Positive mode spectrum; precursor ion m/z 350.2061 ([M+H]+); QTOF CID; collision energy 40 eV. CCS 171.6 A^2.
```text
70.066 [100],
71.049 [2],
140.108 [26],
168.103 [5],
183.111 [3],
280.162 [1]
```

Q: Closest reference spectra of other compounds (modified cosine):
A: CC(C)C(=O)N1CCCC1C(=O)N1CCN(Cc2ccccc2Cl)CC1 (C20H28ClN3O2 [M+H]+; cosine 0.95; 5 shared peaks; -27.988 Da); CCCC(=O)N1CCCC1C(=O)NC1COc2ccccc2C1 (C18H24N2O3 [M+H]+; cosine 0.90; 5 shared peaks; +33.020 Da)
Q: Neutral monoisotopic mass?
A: 349.1977
Q: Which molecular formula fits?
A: C16H26F3N3O2
Q: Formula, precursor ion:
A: C16H27F3N3O2+
Q: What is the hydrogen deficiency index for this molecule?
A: 4
Q: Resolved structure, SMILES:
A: C1CCN(C(=O)CCC)C1C(=O)N1CCCN(CC(F)(F)F)CC1
Q: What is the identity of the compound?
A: 1-{2-[4-(2,2,2-trifluoroethyl)-1,4-diazepane-1-carbonyl]pyrrolidin-1-yl}butan-1-one
